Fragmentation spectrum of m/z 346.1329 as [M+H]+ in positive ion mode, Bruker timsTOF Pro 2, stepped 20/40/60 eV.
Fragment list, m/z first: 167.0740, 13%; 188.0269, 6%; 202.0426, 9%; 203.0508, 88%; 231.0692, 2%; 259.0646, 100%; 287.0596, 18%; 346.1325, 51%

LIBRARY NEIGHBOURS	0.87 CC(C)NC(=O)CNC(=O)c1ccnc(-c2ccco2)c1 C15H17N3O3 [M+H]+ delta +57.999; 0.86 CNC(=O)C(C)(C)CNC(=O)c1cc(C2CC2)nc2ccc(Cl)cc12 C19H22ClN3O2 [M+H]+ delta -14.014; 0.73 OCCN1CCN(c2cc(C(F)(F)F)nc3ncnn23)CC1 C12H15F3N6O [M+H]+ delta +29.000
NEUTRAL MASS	345.1244
CANDIDATE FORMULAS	C8H21ClFN9OS (-1.8 ppm), C18H20ClN3O2 (+3.5 ppm), C17H20N3O3P (+4.0 ppm), C14H26Cl2FNO3 (-5.1 ppm), C18H17F2N3O2 (-9.4 ppm); 64 CHNOPSFCl formulas within 10 ppm
FORMULA	C18H20ClN3O2
PRECURSOR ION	C18H21ClN3O2+
SMILES	CCN(C)C(=O)CNC(=O)c1cc(C2CC2)nc2ccc(Cl)cc12
